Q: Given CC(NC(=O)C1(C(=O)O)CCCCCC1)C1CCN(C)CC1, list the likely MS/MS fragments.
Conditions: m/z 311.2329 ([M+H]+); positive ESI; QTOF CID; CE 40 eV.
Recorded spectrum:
strong (>30%): 156.1389 126.1283
medium (5-30%): 143.1545 124.1131 111.0812 97.1020 81.0702 79.0545
weak (<5%): 70.0656
